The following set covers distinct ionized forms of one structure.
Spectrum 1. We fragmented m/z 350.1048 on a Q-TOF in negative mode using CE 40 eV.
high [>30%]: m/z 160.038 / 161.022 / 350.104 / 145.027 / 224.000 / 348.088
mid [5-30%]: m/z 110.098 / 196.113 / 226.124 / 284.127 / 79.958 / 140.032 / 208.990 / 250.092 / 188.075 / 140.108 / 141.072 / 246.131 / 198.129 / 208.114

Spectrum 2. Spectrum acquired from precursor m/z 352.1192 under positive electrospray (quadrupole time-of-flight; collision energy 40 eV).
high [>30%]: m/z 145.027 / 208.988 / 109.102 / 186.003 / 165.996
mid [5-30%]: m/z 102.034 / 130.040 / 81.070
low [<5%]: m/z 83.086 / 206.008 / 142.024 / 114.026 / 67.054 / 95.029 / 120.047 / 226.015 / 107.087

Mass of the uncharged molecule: 351.1121 from 350.1048 as [M-H]-, 351.1119 from 352.1192 as [M+H]+.
Top-ranked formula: C15H20F3NO3S. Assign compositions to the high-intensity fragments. from the [M-H]- precursor, 224.000 C7H5F3NO2S-, 208.990 C7H4F3O2S-, 145.027 C7H4F3-, 110.098 C7H12N-, 79.958 O3S-. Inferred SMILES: c1ccc(C(F)(F)F)c(S(=O)(=O)NC2CCCCCC2CO)c1.
